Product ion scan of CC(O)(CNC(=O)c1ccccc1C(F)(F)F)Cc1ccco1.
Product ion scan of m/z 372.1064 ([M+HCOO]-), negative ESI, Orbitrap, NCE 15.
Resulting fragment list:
326.0999(100) [C16H15F3NO3-]
44.9977(34)
244.0580(29) [C14H8F2NO-]
